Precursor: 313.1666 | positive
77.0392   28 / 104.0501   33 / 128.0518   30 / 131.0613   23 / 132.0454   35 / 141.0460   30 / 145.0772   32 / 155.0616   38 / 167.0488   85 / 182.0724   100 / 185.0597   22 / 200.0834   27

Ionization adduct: [M+H]+. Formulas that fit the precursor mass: C11H26Cl2N6 (-0.9 ppm), C17H20N4O2 (+2.2 ppm), C16H24O6 (+6.5 ppm); 31 CHNOPSFCl formulas within 10 ppm. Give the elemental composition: C17H20N4O2. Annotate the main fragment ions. 200.0834 C11H10N3O+, 182.0724 C11H8N3+, 155.0616 C10H7N2+, 145.0772 C9H9N2+, 141.0460 C9H5N2+, 128.0518 C9H6N+, 104.0501 C7H6N+, 77.0392 C6H5+. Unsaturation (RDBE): 10. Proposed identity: 7-hydroxy-N-(1-methyl-3-phenyl-1H-pyrazol-4-yl)-5-azaspiro[2.4]heptane-5-carboxamide. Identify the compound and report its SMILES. Cn1cc(NC(=O)N2CC(O)C3(CC3)C2)c(-c2ccccc2)n1. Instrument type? Bruker timsTOF Pro 2. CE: 60 eV. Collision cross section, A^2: 182.0.
